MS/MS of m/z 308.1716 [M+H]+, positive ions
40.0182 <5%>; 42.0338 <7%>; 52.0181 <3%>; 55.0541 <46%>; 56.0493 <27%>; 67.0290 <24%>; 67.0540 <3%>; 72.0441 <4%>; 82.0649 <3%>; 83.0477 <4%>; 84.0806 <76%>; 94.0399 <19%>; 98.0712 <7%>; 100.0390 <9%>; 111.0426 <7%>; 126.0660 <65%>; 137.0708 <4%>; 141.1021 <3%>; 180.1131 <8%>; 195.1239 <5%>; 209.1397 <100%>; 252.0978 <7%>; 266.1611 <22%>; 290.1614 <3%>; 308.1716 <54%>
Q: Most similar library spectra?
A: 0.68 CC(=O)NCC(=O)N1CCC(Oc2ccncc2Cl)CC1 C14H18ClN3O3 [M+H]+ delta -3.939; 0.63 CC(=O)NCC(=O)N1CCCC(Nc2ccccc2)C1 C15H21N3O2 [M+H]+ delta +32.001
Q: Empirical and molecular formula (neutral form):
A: C14H21N5O3
Q: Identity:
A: N-(2-{4-[(3-METHOXYPYRAZIN-2-YL)AMINO]PIPERIDIN-1-YL}-2-OXOETHYL)ACETAMIDE
Q: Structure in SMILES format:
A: c1(OC)nccnc1NC1CCN(C(=O)CNC(C)=O)CC1
Q: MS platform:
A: Orbitrap ID-X, MSn scans merged into one pseudo-MS2
Q: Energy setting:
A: merged NCE 20/30/40/60
